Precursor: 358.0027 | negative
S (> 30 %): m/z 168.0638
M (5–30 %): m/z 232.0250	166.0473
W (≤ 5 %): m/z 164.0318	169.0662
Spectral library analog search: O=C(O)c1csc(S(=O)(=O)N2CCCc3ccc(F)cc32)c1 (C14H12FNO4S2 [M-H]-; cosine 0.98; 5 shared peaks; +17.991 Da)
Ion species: [M-H]-
Formula: C14H11F2NO4S2
Which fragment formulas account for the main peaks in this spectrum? 232.0250 C9H8F2NO2S-; 168.0638 C9H8F2N-; 166.0473 C9H6F2N-
Rings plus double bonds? 9
Putative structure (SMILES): Fc1cc(F)cc2c1CCCN2S(=O)(=O)c1cc(C(=O)O)cs1
MS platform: Bruker timsTOF Pro 2
Which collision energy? stepped 20/40/60 eV
CCS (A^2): 183.2
